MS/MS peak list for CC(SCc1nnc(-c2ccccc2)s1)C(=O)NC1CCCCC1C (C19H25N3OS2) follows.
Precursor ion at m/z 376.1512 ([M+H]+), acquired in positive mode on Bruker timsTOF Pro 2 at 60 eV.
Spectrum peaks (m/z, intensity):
{"peak_list": [[77.0390,2],[97.1017,3],[103.0548,5],[104.0172,4],[104.0503,16],[121.0114,100],[136.0224,4],[163.0332,13],[175.0331,23],[177.0484,9],[207.0054,24]]}
